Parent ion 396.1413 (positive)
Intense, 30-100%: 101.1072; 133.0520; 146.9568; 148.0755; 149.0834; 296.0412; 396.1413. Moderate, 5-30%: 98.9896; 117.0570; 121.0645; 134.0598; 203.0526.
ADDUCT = [M+H]+
FORMULA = C18H25N3O3S2
GROUPS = methoxy, tertiary amine, sulfonamide, benzene ring, piperazine, thiophene
SMILES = c1(S(=O)(=O)NCC(c2ccc(OC)cc2)N2CCN(C)CC2)cccs1
INSTRUMENT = Orbitrap ID-X
COLLISION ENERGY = merged NCE 15/20/30/60
